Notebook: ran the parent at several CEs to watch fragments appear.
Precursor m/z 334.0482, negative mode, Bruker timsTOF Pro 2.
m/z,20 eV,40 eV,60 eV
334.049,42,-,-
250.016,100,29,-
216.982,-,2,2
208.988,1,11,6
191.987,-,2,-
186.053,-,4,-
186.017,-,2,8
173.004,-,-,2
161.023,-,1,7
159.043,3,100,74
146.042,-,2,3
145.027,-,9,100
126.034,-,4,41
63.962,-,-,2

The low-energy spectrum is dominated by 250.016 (C9H7F3NO2S-), the high-energy spectrum by 145.027 (C7H4F3-).
adduct: [M-H]-
fragments: 250.016 C9H7F3NO2S-, 145.027 C7H4F3-
formula: C12H12F3N3O3S
smiles: c1(S(=O)(=O)NC(C)c2nc(C)no2)cccc(C(F)(F)F)c1
